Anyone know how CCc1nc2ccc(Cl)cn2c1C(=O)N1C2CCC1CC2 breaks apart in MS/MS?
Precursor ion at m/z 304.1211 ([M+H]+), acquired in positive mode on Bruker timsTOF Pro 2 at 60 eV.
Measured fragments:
m/z 76.0184; 7.9 | 111.9951; 100.0 | 117.0578; 4.4 | 143.0604; 3.8 | 144.0683; 5.0 | 152.0268; 2.2 | 153.0218; 5.8 | 165.0217; 8.3 | 166.0300; 46.0 | 179.0375; 54.5 | 181.0532; 12.1 | 207.0323; 7.5.
Ion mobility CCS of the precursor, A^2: 170.2
